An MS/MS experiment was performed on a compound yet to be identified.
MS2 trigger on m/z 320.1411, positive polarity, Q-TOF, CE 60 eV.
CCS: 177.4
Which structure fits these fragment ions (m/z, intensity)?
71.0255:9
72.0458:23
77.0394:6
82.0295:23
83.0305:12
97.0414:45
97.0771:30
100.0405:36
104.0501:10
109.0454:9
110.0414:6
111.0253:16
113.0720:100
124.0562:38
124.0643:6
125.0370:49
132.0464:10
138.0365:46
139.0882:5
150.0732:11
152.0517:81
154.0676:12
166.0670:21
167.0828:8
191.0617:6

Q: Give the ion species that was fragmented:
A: [M+H]+
Q: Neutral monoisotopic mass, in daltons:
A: 319.1332
Q: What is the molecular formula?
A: C16H18FN3O3
Q: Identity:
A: 1-(6-fluoro-3,4-dihydro-2H-1,4-benzoxazin-4-yl)-3-[5-(propan-2-yl)-1,3,4-oxadiazol-2-yl]propan-1-one
Q: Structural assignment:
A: CC(C)c1nnc(CCC(=O)N2CCOc3ccc(F)cc32)o1
